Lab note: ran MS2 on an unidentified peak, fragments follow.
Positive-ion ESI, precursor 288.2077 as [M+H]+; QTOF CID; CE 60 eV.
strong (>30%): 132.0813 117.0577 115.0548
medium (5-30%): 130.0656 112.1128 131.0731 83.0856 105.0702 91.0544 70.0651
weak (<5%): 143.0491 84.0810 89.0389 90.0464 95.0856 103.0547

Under [M+H]+, neutral M equals 288.2077 - 1.0073 = 287.2004 Da.
Candidate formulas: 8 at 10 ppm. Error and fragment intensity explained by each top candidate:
C14H26FN3O2 -1.7 ppm, 13%
C17H25N3O +2.3 ppm, 100%
C15H30NO2P -3.5 ppm, 12%
C10H22FN9 +7.7 ppm, 43%
Preferred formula C17H25N3O -- +2.3 ppm, RDBE 7, strongest fragment support.
Assign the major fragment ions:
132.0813 C9H10N+, loss of C8H16N2O
130.0656 C9H8N+, loss of C8H18N2O
117.0577 C8H7N+, loss of C9H19N2O
115.0548 C9H7+, loss of C8H19N3O
112.1128 C7H14N+, loss of C10H12N2O
Annotated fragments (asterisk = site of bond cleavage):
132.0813 *C1(N)Cc2ccccc2C1
130.0656 *C1(N)Cc2ccccc2C1
115.0548 *C1(*)Cc2ccccc2C1
112.1128 *CC1(C)CCCNC1
Spectrum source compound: CC1(CNC(=O)C2(N)Cc3ccccc3C2)CCCNC1, C17H25N3O.
Spatial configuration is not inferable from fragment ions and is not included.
